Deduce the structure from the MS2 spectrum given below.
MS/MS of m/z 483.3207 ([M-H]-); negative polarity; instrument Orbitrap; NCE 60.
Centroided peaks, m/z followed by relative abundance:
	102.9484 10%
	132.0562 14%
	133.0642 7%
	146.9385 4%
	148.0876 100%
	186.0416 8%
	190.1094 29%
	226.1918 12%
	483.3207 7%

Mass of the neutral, [M-H]- basis: 483.3207 + 1.0073 = 484.3280 Da
Within 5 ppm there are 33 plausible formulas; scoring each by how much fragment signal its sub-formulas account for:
C25H40N8O2 +1.1 ppm, 92%
C22H41FN8O3 -1.2 ppm, 88%
C23H45N6O3P -2.3 ppm, 88%
C24H45ClN6O2 -2.6 ppm, 88%
Fragment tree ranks C25H40N8O2 first (+1.1 ppm, RDBE 10).
Annotated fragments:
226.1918 C12H24N3O-, loss of C13H15N5O
190.1094 C9H12N5-, loss of C16H27N3O2
186.0416 C8H4N5O-, loss of C17H35N3O
148.0876 C8H10N3-, loss of C17H29N5O2
133.0642 C7H7N3-, loss of C18H32N5O2
Fragment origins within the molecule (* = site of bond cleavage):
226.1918 *N(*)C1CCC(NC(C)(C)C)CC1NC(C)=O
190.1094 *Nc1ncnc2cc(C(C)(C)C)nn12
The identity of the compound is CC(=O)NC1CC(NC(C)(C)C)CCC1N1CCC(Nc2ncnc3cc(C(C)(C)C)nn23)C1=O, formula C25H40N8O2.
Heads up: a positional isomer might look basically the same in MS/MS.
